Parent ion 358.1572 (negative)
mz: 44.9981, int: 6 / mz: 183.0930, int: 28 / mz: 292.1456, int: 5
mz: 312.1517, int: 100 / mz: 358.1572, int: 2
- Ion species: [M+HCOO]-
- Formula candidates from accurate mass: C18H20FN3O (-0.1 ppm), C10H24FN5O3S (+1.9 ppm), C21H19N3 (+3.5 ppm), C14H29Cl2NO2 (+4.7 ppm); 13 CHNOPSFCl formulas within 5 ppm
- Molecular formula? C18H20FN3O
- What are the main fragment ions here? 312.1517 C18H19FN3O-; 292.1456 C18H18N3O-; 183.0930 C12H11N2-
- Give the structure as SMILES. Cc1cc(NC(=O)NC2CC(C)(F)C2)ccc1-c1ccncc1
- MS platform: Orbitrap ID-X
- CE: NCE 15%
